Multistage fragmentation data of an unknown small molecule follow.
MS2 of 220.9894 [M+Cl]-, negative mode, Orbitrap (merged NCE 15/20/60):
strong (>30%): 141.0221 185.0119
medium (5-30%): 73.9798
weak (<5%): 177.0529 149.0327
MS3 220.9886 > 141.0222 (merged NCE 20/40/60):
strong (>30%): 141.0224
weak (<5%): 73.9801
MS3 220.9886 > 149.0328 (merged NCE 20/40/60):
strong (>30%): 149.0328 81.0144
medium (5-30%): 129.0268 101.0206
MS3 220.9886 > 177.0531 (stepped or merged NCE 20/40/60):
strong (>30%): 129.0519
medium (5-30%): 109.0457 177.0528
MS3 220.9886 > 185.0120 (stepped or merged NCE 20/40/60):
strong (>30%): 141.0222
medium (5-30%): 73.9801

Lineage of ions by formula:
C7H7Cl2N2O2- -(CHClO2)-> C6H6ClN2-
C7H7Cl2N2O2- -(ClH)-> C7H6ClN2O2-
Deduce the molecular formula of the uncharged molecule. C7H7ClN2O2
Which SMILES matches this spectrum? O=C(O)c1n[nH]c(C2CC2)c1Cl
Compound: 4-chloro-3-cyclopropyl-1H-pyrazole-5-carboxylic acid
